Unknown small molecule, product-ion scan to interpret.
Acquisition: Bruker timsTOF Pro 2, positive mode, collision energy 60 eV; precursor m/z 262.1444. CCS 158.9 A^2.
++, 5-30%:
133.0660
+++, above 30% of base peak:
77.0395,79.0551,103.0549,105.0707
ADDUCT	[M+H]+
FORMULA	C15H19NO3
SMILES	Cc1cccc(C(=O)N(CC(=O)O)CC2CC2)c1C
